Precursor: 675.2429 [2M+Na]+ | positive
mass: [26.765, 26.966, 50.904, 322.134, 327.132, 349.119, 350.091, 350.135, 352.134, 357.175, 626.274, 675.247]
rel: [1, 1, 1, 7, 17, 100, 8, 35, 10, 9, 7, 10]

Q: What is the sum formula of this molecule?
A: C18H18N2O4
Q: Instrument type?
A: Bruker timsTOF Pro 2
Q: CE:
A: 20 eV
Q: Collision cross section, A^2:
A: 238.0
